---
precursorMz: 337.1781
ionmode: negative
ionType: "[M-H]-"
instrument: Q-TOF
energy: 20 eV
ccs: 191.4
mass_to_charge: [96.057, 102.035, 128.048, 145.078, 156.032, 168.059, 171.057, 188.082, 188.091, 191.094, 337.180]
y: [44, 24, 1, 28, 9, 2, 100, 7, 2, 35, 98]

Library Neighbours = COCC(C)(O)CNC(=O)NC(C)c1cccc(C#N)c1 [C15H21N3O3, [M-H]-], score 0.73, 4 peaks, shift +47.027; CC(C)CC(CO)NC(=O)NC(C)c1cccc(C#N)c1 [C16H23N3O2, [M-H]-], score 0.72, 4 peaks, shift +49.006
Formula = C18H22N6O
Fragments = 191.094 C9H11N4O-; 188.082 C10H10N3O-; 171.057 C10H7N2O-; 145.078 C9H9N2-; 102.035 C7H4N-; 96.057 C4H6N3-
Groups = nitrile; urea; benzene ring
Smiles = CCc1nc2n(n1)CCCC2NC(=O)NC(C)c1cccc(C#N)c1
